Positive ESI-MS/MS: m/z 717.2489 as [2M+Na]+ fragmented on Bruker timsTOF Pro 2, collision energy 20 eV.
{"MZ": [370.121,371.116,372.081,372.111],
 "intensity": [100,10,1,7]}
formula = C17H21N3O3S
